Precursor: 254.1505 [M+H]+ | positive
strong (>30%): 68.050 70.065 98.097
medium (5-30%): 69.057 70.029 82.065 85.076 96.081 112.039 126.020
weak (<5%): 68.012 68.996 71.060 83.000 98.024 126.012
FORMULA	C12H19N3O3
PRECURSOR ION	C12H20N3O3+
FRAGMENTS	126.020 C5H4NO3+; 98.097 C6H12N+; 96.081 C6H10N+; 82.065 C5H8N+; 70.065 C4H8N+; 70.029 C3H4NO+; 69.057 C4H7N+; 68.050 C4H6N+
GROUPS	amide; methoxy; tertiary amine; pyrrolidine
SMILES	CCN1CCC(N(C)C(=O)c2cc(OC)no2)C1
NAME	N-(1-ethylpyrrolidin-3-yl)-3-methoxy-N-methyl-1,2-oxazole-5-carboxamide
INSTRUMENT	Bruker timsTOF Pro 2
COLLISION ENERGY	60 eV
CCS	158.6
